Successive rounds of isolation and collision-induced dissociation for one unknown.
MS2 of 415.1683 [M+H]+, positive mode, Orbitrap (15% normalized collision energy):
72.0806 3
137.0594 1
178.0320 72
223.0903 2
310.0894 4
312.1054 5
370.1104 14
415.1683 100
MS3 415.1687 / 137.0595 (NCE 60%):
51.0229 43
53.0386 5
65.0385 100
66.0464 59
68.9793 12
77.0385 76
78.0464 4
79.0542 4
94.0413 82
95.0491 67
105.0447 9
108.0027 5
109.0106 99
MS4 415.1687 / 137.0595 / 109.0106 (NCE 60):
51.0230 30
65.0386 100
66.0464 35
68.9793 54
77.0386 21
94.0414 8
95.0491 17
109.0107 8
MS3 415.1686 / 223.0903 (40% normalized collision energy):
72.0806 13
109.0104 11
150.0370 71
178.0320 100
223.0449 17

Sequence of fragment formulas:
C22H27N2O4S+, minus C11H12O3 gives C11H15N2OS+
Formula:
C22H26N2O4S
Molecular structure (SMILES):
COc1ccc(C2Sc3ccccc3N(CCN(C)C)C(=O)C2OC(C)=O)cc1
Known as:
diltiazem
